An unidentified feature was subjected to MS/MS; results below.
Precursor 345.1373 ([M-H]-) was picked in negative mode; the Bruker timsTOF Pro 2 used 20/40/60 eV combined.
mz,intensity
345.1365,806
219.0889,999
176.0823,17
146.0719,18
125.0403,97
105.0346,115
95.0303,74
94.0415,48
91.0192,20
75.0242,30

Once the [M-H]- adduct is accounted for, M = 345.1373 + 1.0073 = 346.1446 Da.
Taking C17H19FN4O3 from the 72 candidates at 10 ppm (+1.3 ppm error, RDBE 10).
With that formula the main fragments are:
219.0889 C10H11N4O2-, loss of C7H7FO
125.0403 C7H6FO-, loss of C10H12N4O2
105.0346 C7H5O-, loss of C10H13FN4O2
95.0303 C6H4F-, loss of C11H14N4O3
94.0415 C4H4N3-, loss of C13H14FNO3
75.0242 C6H3-, loss of C11H15FN4O3
Q: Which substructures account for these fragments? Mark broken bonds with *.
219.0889 *C(=O)NC1CCOCC1Nc1ccncn1
125.0403 *c1cccc(OC)c1F
105.0346 *c1cccc(OC)c1*
95.0303 *c1cccc(*)c1F
Formula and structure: C17H19FN4O3; COc1cccc(C(=O)NC2CCOCC2Nc2ccncn2)c1F
